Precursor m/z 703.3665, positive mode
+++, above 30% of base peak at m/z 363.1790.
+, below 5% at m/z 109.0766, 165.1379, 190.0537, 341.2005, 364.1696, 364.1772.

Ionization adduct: [2M+Na]+. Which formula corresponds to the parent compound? C19H24N4O2. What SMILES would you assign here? Cn1c(CNC(=O)C2(c3ccccc3)CCCO2)nnc1C1CCC1. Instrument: Bruker timsTOF Pro 2. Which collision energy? 40 eV. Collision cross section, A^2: 262.6.
